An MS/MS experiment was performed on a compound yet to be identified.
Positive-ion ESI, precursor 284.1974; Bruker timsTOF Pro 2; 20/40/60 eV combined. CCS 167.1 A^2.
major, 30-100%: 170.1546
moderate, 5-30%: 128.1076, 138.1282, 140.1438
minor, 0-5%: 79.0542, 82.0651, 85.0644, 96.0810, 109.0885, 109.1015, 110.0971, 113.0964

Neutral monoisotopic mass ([M+H]+): 284.1974 - 1.0073 = 283.1901 Da
10 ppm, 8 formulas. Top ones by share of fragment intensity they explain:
C14H25N3O3 +1.9 ppm, 97%
C8H26N7O2P +5.5 ppm, 9%
C12H22FN7 -6.9 ppm, 29%
Best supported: C14H25N3O3, mass error +1.9 ppm, RDBE 4.
Consistent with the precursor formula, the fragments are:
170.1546 C10H20NO+, loss of C4H6N2O2
140.1438 C9H18N+, loss of C5H8N2O3
138.1282 C9H16N+, loss of C5H10N2O3
128.1076 C7H14NO+, loss of C7H12N2O2
96.0810 C6H10N+, loss of C8H16N2O3
Confirmed: CCCC1(COC)CCCN1Cc1nc(COC)no1 (C14H25N3O3).
